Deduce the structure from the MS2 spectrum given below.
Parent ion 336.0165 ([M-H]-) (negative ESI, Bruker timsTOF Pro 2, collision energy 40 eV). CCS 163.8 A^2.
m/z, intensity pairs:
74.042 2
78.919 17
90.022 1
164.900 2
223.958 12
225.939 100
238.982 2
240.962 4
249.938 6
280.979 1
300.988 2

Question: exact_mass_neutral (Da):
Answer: 337.0237
Question: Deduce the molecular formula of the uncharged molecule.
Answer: C11H14BrF2N3O2
Question: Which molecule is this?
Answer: 1-(5-bromo-6-methoxy-4-methylpyridin-3-yl)-3-(2,2-difluoroethyl)-3-methylurea
Question: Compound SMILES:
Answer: COc1ncc(NC(=O)N(C)CC(F)F)c(C)c1Br
